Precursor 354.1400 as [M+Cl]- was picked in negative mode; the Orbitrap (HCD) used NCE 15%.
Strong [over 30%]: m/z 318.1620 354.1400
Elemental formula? C17H25N3OS
Write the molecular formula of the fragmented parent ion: C17H25ClN3OS-
Structural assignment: COc1cccc(N2CCN(C(=S)NC3CCCC3)CC2)c1
